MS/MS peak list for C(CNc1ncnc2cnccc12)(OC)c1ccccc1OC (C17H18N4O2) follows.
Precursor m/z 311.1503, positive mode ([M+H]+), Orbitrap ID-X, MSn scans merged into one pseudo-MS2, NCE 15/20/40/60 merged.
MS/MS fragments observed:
79.054:2 89.038:17 90.046:11 105.070:4 118.041:67 146.059:5 208.087:4 219.079:2 220.087:14 236.082:3 237.090:5 252.113:24 262.097:4 279.124:100 311.150:9
